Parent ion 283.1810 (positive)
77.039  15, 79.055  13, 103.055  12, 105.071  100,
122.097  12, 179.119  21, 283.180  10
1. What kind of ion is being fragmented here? [M+H]+
2. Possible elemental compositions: C18H22N2O (+1.8 ppm), C10H26N4O3S (+4.1 ppm), C17H27ClO (-4.7 ppm), C12H24F2N2O3 (-6.3 ppm), C11H19FN8 (+7.3 ppm); 14 CHNOPSFCl formulas within 10 ppm
3. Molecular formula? C18H22N2O
4. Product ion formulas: 179.119 C10H15N2O+; 122.097 C8H12N+; 105.071 C8H9+; 103.055 C8H7+; 79.055 C6H7+; 77.039 C6H5+
5. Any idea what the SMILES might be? CC(c1ccccc1)N(C)C(=O)NCCc1ccccc1
6. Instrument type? Bruker timsTOF Pro 2
7. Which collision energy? stepped 20/40/60 eV
8. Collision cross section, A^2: 163.7
